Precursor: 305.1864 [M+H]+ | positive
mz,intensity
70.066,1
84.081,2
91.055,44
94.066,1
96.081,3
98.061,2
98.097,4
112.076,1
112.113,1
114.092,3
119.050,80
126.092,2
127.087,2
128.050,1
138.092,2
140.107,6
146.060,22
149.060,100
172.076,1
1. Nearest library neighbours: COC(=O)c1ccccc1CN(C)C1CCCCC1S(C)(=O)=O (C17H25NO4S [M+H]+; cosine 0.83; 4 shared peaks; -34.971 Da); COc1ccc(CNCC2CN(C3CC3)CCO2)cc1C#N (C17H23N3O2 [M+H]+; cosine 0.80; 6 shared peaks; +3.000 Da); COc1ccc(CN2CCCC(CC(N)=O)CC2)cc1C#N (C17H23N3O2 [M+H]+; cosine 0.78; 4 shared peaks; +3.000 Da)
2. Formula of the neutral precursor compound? C17H24N2O3
3. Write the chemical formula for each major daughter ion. 149.060 C9H9O2+; 146.060 C9H8NO+; 140.107 C8H14NO+; 119.050 C8H7O+; 91.055 C7H7+
4. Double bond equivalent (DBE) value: 7
5. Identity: N-[(4-cyclopropylmorpholin-2-yl)methyl]-2-(methoxymethyl)benzamide
6. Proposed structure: C1(N2CCOC(CNC(=O)c3ccccc3COC)C2)CC1
7. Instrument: Bruker timsTOF Pro 2
8. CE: 40 eV
9. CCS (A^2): 172.3
